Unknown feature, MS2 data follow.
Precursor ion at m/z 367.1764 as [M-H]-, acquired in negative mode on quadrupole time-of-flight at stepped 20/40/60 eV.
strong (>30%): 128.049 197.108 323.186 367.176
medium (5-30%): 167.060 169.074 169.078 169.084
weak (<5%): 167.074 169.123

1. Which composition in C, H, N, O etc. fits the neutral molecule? C20H24N4O3
2. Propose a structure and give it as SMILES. O=C(NCCCN1CCOC1=O)c1cc2ccccc2nc1N1CCCC1
